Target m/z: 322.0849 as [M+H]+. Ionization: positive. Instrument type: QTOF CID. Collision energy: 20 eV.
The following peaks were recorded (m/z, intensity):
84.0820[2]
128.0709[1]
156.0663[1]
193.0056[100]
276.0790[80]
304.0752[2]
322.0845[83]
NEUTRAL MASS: 321.0768
FORMULA: C16H16ClNO4
PRECURSOR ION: C16H17ClNO4+
FRAGMENTS: 276.0790 C15H15ClNO2+, 193.0056 C10H6ClO2+
SMILES: c1ccc(Cl)c2oc(C(=O)N3CCC(C)(C(=O)O)C3)c(C)c12
